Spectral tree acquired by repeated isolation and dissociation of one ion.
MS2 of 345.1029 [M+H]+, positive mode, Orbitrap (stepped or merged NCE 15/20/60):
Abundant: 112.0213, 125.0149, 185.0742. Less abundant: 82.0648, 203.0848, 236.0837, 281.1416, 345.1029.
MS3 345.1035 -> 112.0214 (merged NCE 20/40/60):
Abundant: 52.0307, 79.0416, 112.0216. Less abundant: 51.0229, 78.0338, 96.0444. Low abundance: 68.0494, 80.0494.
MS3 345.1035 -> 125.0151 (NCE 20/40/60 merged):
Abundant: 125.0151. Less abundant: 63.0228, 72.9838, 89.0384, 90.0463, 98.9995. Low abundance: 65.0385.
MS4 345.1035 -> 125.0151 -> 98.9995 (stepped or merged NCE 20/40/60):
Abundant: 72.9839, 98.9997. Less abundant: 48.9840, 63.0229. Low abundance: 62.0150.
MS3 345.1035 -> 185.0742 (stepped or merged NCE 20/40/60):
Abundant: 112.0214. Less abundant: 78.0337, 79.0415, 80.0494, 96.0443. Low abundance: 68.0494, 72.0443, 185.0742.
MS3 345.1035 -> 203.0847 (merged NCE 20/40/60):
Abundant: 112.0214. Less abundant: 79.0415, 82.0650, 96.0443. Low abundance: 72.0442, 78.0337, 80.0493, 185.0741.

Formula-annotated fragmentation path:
C15H22ClN2O3S+ -(C10H16ClNO3)-> C5H6NS+
C15H22ClN2O3S+ -(C8H16N2O3S)-> C7H6Cl+ -(C2H2)-> C5H4Cl+
C15H22ClN2O3S+ -(C7H9ClO2)-> C8H13N2OS+
C15H22ClN2O3S+ -(C7H7ClO)-> C8H15N2O2S+
Give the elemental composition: C15H21ClN2O3S
Annotated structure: CN(C)C(=O)C1CCN(S(=O)(=O)Cc2ccc(Cl)cc2)CC1
